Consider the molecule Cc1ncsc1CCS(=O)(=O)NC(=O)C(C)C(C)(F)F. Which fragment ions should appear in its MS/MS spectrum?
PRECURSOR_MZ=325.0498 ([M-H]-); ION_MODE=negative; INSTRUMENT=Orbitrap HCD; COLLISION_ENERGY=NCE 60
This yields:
41.9981 100 CNO-
96.0450 18 C5H6NO-
116.0512 5 C5H7FNO-
183.0119 5
